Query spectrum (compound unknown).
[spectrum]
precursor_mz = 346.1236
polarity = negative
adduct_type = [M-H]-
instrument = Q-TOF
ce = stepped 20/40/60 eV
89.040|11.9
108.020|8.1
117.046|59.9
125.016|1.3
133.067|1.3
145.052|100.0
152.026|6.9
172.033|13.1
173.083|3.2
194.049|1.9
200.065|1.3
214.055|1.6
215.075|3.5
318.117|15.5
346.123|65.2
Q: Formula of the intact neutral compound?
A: C15H15F2N7O
Q: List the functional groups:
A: amide; benzene ring; pyrazole
Q: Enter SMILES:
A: CC(C(=O)Nc1cnn(CC(F)F)c1)n1nnc(-c2ccccc2)n1
